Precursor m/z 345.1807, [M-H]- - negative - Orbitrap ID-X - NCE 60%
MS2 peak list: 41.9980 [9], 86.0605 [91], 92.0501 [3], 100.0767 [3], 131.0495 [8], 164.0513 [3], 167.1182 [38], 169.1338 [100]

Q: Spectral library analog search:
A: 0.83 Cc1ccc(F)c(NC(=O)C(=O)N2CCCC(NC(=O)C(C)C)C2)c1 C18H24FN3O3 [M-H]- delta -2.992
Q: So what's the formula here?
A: C19H26N2O4
Q: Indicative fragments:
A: 41.9980 = cyanate
Q: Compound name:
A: 2-{3-[3-(2-methylpropanamido)piperidin-1-yl]-3-oxopropyl}benzoic acid
Q: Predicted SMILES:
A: CC(C)C(=O)NC1CCCN(C(=O)CCc2ccccc2C(=O)O)C1
